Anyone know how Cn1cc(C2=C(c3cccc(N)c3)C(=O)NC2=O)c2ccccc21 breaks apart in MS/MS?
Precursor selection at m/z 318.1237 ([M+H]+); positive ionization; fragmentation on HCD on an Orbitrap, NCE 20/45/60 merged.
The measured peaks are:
- +++, 30-100%: 247.1233, 318.1239
- ++, 5-30%: 106.0649, 130.0651, 144.0444, 206.0968, 231.0931, 232.1002, 245.1077, 246.1155, 272.1192, 285.0908, 286.0987, 300.1138, 301.0976, 303.1012
